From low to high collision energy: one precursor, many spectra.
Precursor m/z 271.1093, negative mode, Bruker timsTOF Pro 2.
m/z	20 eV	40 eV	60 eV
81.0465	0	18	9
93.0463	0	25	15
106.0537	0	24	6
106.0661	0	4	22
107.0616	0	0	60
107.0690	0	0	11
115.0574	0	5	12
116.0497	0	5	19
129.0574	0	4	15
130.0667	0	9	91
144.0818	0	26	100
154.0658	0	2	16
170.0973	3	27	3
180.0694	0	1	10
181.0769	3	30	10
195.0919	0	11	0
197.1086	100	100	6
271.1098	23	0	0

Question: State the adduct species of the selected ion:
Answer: [M-H]-
Question: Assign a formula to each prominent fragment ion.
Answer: 197.1086 C13H13N2-, 195.0919 C13H11N2-, 181.0769 C12H9N2-, 107.0616 C6H7N2-, 106.0537 C6H6N2-, 93.0463 C5H5N2-, 81.0465 C4H5N2-
Question: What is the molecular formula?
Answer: C15H16N2O3
Question: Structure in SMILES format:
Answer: c1cc(C2OCCC2C(=O)O)n(-c2ccccc2C)n1
Question: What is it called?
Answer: (2S,3S)-2-[1-(2-methylphenyl)-1H-pyrazol-5-yl]oxolane-3-carboxylic acid
